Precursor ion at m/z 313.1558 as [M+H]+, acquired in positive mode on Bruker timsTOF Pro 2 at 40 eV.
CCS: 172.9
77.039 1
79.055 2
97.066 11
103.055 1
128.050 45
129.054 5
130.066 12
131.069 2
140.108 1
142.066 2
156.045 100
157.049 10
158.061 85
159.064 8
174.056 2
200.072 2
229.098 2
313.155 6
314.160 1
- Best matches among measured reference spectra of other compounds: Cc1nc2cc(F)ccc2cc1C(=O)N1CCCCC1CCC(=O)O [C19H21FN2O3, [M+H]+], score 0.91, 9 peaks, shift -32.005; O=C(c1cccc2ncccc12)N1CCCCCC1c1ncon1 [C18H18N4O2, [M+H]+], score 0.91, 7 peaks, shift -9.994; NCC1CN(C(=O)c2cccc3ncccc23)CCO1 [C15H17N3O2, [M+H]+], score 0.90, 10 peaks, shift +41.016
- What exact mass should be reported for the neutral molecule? 312.1474
- Provide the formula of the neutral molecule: C18H20N2O3
- Groups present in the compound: amide; benzene ring; pyridine; morpholine
- What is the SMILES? O=C(c1cnc2ccccc2c1)N1CCOC2(CCCOC2)C1
- Name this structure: 4-(quinoline-3-carbonyl)-1,8-dioxa-4-azaspiro[5.5]undecane
